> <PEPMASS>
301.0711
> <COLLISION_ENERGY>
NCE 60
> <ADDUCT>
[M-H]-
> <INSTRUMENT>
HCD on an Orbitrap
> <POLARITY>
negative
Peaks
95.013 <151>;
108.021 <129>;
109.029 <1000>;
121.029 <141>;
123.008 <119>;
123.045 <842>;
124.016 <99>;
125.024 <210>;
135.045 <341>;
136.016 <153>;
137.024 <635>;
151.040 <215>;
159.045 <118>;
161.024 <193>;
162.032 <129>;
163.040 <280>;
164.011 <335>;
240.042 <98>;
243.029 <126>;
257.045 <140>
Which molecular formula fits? C16H14O6. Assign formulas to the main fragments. 164.011 C8H4O4-; 163.040 C9H7O3-; 151.040 C8H7O3-; 137.024 C7H5O3-; 135.045 C8H7O2-; 125.024 C6H5O3-; 123.045 C7H7O2-; 109.029 C6H5O2-. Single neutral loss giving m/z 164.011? C8H9O2. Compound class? 1-benzopyrans. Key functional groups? phenol; alcohol; benzene ring. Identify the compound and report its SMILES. c1(O)ccc2c(c1O)OCC1(O)Cc3cc(O)c(O)cc3C21. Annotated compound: Hematoxylin. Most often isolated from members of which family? Fabaceae.
